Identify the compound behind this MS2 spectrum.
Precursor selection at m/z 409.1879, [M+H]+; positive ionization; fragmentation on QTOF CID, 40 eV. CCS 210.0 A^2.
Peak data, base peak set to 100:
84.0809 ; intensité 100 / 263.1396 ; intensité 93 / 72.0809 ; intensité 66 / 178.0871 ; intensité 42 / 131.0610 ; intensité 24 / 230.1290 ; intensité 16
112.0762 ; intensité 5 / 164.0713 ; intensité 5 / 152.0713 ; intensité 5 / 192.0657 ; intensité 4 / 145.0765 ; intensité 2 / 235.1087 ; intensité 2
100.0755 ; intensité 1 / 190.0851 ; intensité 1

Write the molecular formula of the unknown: C22H24N4O4. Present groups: amide; tertiary amine; nitrile; benzene ring. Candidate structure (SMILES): CCN(CC(=O)Nc1ccc2c(c1)OCCO2)C(C)C(=O)Nc1ccc(C#N)cc1. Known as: N-(4-cyanophenyl)-2-({[(2,3-dihydro-1,4-benzodioxin-6-yl)carbamoyl]methyl}(ethyl)amino)propanamide.
